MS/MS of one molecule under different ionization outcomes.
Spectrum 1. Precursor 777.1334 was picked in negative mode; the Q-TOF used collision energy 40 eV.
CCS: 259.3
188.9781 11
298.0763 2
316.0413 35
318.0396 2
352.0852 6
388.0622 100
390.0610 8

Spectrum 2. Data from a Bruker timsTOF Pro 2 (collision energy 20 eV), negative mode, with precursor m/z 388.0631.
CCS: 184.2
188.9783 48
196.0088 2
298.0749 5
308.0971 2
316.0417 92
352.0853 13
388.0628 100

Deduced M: 389.0703 from 777.1334 as [2M-H]-; 389.0704 from 388.0631 as [M-H]-.
1. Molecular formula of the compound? C16H20ClNO6S
2. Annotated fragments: from the [2M-H]- precursor, 388.0622 C16H19ClNO6S-, 352.0852 C16H18NO6S-, 316.0413 C13H15ClNO4S-, 188.9781 C7H6ClO2S-
3. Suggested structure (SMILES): O=C(c1cc(S(C)(=O)=O)ccc1Cl)N(CCC(=O)O)C1CCOCC1
4. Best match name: 3-[1-(2-chloro-5-methanesulfonylphenyl)-N-(oxan-4-yl)formamido]propanoic acid
